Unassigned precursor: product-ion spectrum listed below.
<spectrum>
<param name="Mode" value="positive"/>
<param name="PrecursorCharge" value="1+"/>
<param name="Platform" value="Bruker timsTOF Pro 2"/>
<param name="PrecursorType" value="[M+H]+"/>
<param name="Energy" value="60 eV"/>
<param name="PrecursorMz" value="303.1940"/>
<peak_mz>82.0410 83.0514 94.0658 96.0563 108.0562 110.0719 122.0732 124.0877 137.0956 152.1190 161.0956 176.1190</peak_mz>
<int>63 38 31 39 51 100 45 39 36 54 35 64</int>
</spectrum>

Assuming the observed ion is [M+H]+, M is 303.1940 - 1.0073 = 302.1867 Da.
Neutral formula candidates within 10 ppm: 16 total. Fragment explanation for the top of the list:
C12H23FN6O2 +0.2 ppm, 83%
C13H27N4O2P -1.5 ppm, 83%
C14H27ClN4O -2.0 ppm, 68%
C15H22N6O +4.0 ppm, 94%
C12H26N6OS -7.1 ppm, 77%
Consensus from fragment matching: C15H22N6O (+4.0 ppm error, RDBE 8).
Explained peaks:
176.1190 C10H14N3+, loss of C5H9N3O
152.1190 C8H14N3+, loss of C7H9N3O
110.0719 C5H8N3+, loss of C10H15N3O
108.0562 C5H6N3+, loss of C10H17N3O
82.0410 C3H4N3+, loss of C12H19N3O
All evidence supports C15H22N6O with the connectivity CCc1cc(C)nc(N(C)CC2OCCC2c2ncn[nH]2)n1.
FYI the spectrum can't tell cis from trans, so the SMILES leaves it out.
